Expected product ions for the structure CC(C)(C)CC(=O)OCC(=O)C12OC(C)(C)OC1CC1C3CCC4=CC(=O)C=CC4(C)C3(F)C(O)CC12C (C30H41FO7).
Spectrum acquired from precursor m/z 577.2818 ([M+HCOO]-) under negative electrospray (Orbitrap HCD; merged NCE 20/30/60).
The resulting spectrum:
357.1495  100%; 44.9977  36%; 115.0759  31%; 341.1181  6%; 577.2820  5%; 288.0781  4%; 511.2678  4%; 186.0317  4%; 303.1012  3%; 306.0889  3%; 321.1121  2%
